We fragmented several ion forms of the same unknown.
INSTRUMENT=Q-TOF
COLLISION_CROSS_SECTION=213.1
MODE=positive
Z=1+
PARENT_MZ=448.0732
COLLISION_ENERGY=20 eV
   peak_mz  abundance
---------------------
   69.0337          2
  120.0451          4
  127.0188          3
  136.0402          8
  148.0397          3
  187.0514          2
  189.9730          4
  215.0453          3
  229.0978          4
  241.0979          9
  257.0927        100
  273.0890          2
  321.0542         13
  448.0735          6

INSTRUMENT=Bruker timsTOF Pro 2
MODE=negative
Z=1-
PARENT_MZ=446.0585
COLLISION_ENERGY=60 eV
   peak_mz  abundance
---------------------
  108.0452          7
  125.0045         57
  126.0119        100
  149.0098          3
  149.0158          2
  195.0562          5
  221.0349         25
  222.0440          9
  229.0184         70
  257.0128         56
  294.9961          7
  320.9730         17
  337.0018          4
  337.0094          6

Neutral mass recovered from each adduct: 447.0659 from 448.0732 as [M+H]+; 447.0658 from 446.0585 as [M-H]-.
Q: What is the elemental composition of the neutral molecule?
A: C20H18ClN3O5S
Q: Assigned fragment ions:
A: from the [M-H]- precursor, 320.9730 C13H6ClN2O4S-, 221.0349 C13H5N2O2-, 195.0562 C12H7N2O-, 126.0119 C6H5ClN-, 108.0452 C6H6NO-
Q: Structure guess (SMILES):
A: C1CC1c1cc(C(=O)Nc2ccc(OC)c(S(=O)(=O)Nc3ccccc3Cl)c2)no1
